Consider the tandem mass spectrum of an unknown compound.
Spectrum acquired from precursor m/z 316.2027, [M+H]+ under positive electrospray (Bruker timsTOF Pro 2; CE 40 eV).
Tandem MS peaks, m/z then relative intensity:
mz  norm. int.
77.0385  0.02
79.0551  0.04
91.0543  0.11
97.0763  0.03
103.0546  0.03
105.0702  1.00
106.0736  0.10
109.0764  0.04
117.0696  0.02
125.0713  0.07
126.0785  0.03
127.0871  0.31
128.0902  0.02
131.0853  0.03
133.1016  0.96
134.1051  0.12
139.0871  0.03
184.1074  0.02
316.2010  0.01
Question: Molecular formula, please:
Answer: C18H25N3O2
Question: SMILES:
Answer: CCc1ccc(C(C)NC(=O)COc2c(C)nn(C)c2C)cc1
